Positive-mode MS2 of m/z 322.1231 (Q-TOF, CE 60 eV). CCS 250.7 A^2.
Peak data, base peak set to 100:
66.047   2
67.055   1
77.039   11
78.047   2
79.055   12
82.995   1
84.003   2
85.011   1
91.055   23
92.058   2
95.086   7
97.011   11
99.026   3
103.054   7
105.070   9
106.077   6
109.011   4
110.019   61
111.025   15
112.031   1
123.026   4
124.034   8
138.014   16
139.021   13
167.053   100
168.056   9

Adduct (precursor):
[M+H]+
Proposed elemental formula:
C15H19N3O3S
Compound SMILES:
CCCc1cc(C(=O)N2CCOCC2c2ncon2)sc1C
